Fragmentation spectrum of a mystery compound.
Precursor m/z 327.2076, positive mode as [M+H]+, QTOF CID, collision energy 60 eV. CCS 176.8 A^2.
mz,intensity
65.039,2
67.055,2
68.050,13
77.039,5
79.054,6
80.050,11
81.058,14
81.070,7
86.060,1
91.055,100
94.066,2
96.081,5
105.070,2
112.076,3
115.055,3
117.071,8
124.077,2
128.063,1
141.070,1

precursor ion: C20H27N2O2+
formula: C20H26N2O2
rdbe: 9
smiles: C1CCC(c2ccccc2)C(C(=O)NCc2c(C)noc2CC)C1
